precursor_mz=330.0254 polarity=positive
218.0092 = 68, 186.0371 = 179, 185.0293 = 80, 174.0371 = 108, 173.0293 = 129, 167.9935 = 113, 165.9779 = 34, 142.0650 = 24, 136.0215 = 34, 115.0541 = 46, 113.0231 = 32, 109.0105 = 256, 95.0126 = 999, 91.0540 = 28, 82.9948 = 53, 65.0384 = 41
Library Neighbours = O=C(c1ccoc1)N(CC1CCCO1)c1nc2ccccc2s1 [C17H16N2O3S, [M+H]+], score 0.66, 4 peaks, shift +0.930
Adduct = [M+H]+
Candidate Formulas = C16H11NO3S2 (+0.3 ppm), C12H7F3N3O3P (+1.2 ppm), C11H4ClN9O2 (+1.4 ppm), C7H8F5NO8 (+3.4 ppm), C9H9ClN7O3P (-3.6 ppm); 47 CHNOPSFCl formulas within 5 ppm
Formula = C16H11NO3S2
Precursor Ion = C16H12NO3S2+
Fragments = 218.0092 C11H8NS2+, 167.9935 C7H6NS2+, 95.0126 C5H3O2+
Groups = ester; thioether; benzene ring; furan; thiazole; alkyne
Smiles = c1cccc2nc(SCC#CCOC(=O)c3ccco3)sc12
Instrument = Orbitrap ID-X
Collision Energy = NCE 60%
